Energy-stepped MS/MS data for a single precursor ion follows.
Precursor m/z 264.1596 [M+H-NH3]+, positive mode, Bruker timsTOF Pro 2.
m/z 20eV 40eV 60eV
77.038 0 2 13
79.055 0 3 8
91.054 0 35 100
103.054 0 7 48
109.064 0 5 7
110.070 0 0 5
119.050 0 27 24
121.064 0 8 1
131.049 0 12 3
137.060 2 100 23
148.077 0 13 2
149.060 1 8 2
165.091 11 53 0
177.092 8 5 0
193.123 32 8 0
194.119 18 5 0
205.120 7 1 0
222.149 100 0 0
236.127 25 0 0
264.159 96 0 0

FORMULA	C15H24N2O3
SMILES	COCC(NC(=O)NC1CCCC1C)c1ccc(C)o1
